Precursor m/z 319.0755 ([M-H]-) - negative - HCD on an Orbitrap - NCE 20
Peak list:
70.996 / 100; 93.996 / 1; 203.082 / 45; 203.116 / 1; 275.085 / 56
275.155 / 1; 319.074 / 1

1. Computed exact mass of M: 320.0831
2. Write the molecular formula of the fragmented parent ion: C15H15N2O4S-
3. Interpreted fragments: 275.085 C14H15N2O2S-
4. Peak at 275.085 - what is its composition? C14H15N2O2S-
5. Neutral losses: CO2 (carbon dioxide) to 275.085
6. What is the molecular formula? C15H16N2O4S
7. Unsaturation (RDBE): 9
8. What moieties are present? carboxylic acid; amide; methoxy; benzene ring; thiazole
9. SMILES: COc1cc(C(=O)NCc2nc(C)c(C(=O)O)s2)ccc1C
